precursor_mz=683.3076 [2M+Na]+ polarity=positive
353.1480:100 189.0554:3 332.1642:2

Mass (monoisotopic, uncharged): 330.1580
From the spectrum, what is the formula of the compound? C18H22N2O4
Known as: 1-[4-(5-methoxy-2-methyl-1-benzofuran-3-carbonyl)-1,4-diazepan-1-yl]ethan-1-one
Annotated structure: COc1ccc2oc(C)c(C(=O)N3CCCN(C(C)=O)CC3)c2c1
Instrument: Bruker timsTOF Pro 2
Energy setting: 60 eV
CCS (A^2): 243.4
